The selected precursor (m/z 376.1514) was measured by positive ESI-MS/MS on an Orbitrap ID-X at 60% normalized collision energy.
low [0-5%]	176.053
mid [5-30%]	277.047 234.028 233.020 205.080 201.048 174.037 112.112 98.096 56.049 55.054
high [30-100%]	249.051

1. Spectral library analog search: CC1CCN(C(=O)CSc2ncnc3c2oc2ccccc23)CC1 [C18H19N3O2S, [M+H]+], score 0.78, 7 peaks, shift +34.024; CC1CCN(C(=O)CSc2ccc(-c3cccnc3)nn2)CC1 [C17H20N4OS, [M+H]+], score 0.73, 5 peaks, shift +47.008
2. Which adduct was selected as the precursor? [M+H]+
3. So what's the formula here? C19H25N3OS2
4. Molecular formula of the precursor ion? C19H26N3OS2+
5. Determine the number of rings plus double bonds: 9
6. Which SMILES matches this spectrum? CC1CCN(C(=O)CSc2ncnc3sc4c(c23)CCC(C)C4)CC1
